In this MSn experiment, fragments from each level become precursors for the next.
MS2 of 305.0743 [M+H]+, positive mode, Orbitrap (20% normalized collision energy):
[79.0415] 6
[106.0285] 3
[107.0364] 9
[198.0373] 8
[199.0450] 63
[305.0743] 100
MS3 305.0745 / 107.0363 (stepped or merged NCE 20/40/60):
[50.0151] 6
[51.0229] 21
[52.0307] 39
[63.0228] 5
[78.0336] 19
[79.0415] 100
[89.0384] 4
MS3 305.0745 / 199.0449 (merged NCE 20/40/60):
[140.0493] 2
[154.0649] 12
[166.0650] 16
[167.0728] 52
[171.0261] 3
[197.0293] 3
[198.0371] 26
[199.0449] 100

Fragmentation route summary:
C18H13N2OS+, minus C12H8NS gives C6H5NO+
C18H13N2OS+, minus C6H4NO gives C12H9NS+
Formula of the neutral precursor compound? C18H12N2OS
Elucidated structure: O=C(c1ccncc1)N1c2ccccc2Sc2ccccc21
